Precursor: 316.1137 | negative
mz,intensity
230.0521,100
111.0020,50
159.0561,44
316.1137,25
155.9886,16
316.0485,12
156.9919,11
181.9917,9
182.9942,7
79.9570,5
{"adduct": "[M-H]-", "neutral_mass": "317.1198", "formula": "C16H19N3O2S", "fragments": "230.0521 C12H10N2OS-, 111.0020 C4H3N2S-", "rdbe": "9", "smiles": "Cc1cccc(C(=O)Nc2ncc(CN3CCOCC3)s2)c1", "instrument": "Orbitrap ID-X", "collision_energy": "NCE 45%"}
